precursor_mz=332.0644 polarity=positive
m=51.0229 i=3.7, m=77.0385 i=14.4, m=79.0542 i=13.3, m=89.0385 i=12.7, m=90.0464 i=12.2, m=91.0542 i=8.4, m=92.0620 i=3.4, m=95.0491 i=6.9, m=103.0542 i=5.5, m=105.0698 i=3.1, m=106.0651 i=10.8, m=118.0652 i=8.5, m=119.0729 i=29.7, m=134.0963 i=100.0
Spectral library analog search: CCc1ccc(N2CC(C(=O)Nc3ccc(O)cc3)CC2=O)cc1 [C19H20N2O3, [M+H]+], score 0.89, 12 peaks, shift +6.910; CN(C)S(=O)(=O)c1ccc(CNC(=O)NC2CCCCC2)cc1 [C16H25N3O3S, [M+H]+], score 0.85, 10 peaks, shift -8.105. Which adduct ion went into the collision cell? [M+H]+. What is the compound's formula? C17H18BrNO. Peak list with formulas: 134.0963 C9H12N+, 119.0729 C8H9N+, 77.0385 C6H5+. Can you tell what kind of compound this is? Organooxygen compounds / Carbonyl compounds. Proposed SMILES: CCc1ccc(NCCC(=O)c2ccc(Br)cc2)cc1. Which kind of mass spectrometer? Orbitrap ID-X, MSn scans merged into one pseudo-MS2. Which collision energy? stepped or merged NCE 15/20/40/60.
